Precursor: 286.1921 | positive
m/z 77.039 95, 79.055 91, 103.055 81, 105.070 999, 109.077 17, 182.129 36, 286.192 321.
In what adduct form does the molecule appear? [M+H]+. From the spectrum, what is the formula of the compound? C17H23N3O. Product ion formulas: 182.129 C9H16N3O+; 105.070 C8H9+; 103.055 C8H7+; 79.055 C6H7+; 77.039 C6H5+. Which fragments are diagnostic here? 77.039 = phenyl. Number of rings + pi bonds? 8. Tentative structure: CNC(=O)CCc1c(C)nn(Cc2ccc(C)cc2)c1C. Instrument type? Bruker timsTOF Pro 2. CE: stepped 20/40/60 eV. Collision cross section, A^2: 171.0.
